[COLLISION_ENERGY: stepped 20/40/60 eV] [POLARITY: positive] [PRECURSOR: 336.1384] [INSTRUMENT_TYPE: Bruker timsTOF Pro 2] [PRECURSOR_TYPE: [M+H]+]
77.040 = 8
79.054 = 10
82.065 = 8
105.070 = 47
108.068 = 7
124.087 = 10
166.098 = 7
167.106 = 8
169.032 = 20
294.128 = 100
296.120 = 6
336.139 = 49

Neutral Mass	335.1304
Diagnostic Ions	77.040 = phenyl
Formula	C16H21N3O3S
Groups	sulfonamide; benzene ring; piperidine
Smiles	Cc1ccc(S(=O)(=O)N2CCC(c3noc(C)n3)CC2)c(C)c1
